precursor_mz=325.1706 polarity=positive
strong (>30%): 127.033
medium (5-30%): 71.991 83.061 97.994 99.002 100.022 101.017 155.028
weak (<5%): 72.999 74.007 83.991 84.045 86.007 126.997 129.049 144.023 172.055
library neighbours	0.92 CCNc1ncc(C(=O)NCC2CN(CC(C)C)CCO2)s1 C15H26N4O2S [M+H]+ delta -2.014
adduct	[M+H]+
neutral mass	324.1620
candidate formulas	C14H29ClN2O2S (-1.6 ppm), C15H30ClO3P (+3.7 ppm), C15H24N4O2S (+4.1 ppm), C10H22F2N8S (-7.1 ppm); 31 CHNOPSFCl formulas within 10 ppm
formula	C15H24N4O2S
fragments	155.028 C6H7N2OS+, 127.033 C5H7N2S+, 101.017 C3H5N2S+, 99.002 C3H3N2S+, 97.994 C3H2N2S+
rdbe	6
smiles	CCNc1ncc(C(=O)NC2CCC(=O)NC2C(C)(C)C)s1
instrument	Bruker timsTOF Pro 2
collision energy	60 eV
